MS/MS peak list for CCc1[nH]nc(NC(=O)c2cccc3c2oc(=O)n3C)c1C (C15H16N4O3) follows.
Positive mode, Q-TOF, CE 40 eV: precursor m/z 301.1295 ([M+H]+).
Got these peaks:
120.0454 / 289 = C7H6NO+ | 124.0515 / 36 = C5H6N3O+ | 134.0723 / 164 = C7H8N3+ | 148.0402 / 115 = C8H6NO2+ | 150.0558 / 38 = C8H8NO2+ | 152.0823 / 33 = C7H10N3O+ | 162.0557 / 110 | 175.0514 / 27 = C9H7N2O2+ | 176.0351 / 999 = C9H6NO3+ | 198.1038 / 83 | 213.0699 / 33 | 226.0982 / 41 | 239.0833 / 24 | 239.1301 / 22 | 254.0806 / 24 | 255.1242 / 56 = C14H15N4O+ | 268.0966 / 51 = C14H12N4O2+ | 283.1202 / 606 = C15H15N4O2+
